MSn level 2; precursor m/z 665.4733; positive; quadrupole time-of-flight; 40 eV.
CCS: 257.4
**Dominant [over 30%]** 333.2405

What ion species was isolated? [2M+H]+. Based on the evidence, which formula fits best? C17H28N6O. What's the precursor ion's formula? C34H57N12O2+.
